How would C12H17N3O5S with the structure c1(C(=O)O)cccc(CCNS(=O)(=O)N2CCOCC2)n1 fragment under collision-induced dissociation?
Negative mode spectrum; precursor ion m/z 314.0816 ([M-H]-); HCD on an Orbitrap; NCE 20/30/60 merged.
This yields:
TALL (over 30%)	92.0501 [C6H6N-] 183.0227 [C7H7N2O2S-] 136.0398 [C7H6NO2-] 270.0912 [C11H16N3O3S-]
MEDIUM (5 to 30%)	64.9698 [HO2S-] 165.0333 [C4H9N2O3S-] 156.0119 63.9620 [O2S-] 91.9807 [CH2NO2S-] 314.0809 [C12H16N3O5S-]
SHORT (up to 5%)	109.0402 201.0332 [C7H9N2O3S-] 138.0668
